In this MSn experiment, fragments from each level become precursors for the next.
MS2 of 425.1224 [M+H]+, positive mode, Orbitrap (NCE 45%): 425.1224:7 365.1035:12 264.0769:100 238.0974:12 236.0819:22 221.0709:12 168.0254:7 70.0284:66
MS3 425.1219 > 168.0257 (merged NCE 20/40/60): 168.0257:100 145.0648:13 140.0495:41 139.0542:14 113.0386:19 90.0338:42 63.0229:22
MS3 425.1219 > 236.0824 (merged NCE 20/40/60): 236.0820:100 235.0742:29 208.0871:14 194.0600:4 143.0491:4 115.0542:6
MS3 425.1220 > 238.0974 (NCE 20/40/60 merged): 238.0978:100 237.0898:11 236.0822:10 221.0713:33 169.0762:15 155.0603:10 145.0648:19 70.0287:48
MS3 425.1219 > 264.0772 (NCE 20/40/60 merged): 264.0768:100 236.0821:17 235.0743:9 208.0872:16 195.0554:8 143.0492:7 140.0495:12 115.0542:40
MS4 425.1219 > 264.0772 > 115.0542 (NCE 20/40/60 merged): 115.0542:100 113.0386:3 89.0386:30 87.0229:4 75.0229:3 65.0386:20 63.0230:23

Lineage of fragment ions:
C22H16F3N4O2+ -(C14H12FN3O)-> C8H4F2NO+
C22H16F3N4O2+ -(C8H4F3NO)-> C14H12N3O+
C22H16F3N4O2+ -(C7H6F3N)-> C15H10N3O2+ -(C6H3N3O2)-> C9H7+
Question: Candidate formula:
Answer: C22H15F3N4O2
Question: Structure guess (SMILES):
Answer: Nc1nccc(Oc2ccc3c(C(=O)Nc4cccc(C(F)(F)F)c4)cccc3c2)n1
